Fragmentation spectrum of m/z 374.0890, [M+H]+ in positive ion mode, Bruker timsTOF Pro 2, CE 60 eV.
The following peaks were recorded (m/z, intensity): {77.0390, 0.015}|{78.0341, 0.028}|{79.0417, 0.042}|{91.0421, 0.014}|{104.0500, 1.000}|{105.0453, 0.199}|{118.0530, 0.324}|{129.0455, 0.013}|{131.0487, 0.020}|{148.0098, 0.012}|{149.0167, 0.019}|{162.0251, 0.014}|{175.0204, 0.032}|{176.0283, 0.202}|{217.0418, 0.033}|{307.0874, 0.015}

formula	C17H13F2N5OS
smiles	c1(-c2cccnc2)cn2nc(NCc3cccc(OC(F)F)c3)sc2n1
